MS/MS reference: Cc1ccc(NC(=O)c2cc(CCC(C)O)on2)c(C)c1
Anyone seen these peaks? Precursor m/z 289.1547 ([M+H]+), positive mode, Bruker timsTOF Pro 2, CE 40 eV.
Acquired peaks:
strong, 30-100%	120.0816, 168.0660
medium, 5-30%	68.0135, 77.0390, 79.0544, 83.0492, 93.0704, 103.0553, 105.0705, 106.0652, 148.0761, 150.0565, 159.0921, 174.0788, 187.0881, 201.0645
